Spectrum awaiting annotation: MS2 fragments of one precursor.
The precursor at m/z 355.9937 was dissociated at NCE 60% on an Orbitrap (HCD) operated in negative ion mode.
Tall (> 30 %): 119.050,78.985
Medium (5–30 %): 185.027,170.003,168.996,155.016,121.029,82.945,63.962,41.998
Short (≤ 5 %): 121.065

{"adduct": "[M-H]-", "formula": "C12H14Cl2FNO4S", "smiles": "CS(=O)(=O)c1ccc(C(O)C(CF)NC(=O)C(Cl)Cl)cc1", "name": "Florfenicol"}
